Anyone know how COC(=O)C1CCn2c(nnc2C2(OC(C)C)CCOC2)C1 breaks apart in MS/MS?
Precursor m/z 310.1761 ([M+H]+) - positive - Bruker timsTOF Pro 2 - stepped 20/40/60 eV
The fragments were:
peak_mz      Rel. Int.    ion
======================================
122.072      20           C6H8N3+
162.104      10           C9H12N3+
182.093      36           C8H12N3O2+
208.109      13           C10H14N3O2+
222.088      23           C10H12N3O3+
222.124      18           C11H16N3O2+
250.120      43           C12H16N3O3+
310.177      100          C15H24N3O4+
CCS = 169.6
